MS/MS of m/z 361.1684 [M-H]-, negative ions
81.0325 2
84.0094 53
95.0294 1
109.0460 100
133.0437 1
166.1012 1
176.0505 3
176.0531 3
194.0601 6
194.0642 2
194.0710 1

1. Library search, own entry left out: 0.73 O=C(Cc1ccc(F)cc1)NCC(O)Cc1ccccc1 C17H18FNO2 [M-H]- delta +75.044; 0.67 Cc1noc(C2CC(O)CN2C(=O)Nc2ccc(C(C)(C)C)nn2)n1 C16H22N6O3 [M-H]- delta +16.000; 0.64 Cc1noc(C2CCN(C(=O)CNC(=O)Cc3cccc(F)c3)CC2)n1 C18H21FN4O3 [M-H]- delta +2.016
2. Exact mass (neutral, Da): 362.1754
3. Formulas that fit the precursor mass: C18H23FN4O3 (+0.7 ppm), C13H27ClN8S (-3.1 ppm), C18H26N4O2S (-5.4 ppm), C13H21F3N8O (-9.3 ppm); 62 CHNOPSFCl formulas within 10 ppm
4. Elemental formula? C18H23FN4O3
5. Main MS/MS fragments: 176.0531 C10H7FNO-, 109.0460 C7H6F-, 84.0094 C3H2NO2-
6. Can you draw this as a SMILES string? O=C(NCC(O)Cc1cccc(F)c1)Nc1cnn(CC2CCCO2)c1
7. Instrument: Bruker timsTOF Pro 2
8. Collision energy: 40 eV
9. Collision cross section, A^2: 196.1
